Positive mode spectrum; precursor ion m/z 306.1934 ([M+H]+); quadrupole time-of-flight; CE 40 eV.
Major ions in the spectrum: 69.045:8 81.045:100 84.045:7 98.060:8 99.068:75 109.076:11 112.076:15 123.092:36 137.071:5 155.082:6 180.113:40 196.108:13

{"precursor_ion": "C15H24N5O2+", "formula": "C15H23N5O2", "groups": "tertiary amine, morpholine, pyrazole", "smiles": "Cc1noc(C2C(C)OCCN2Cc2ccnn2C(C)C)n1"}
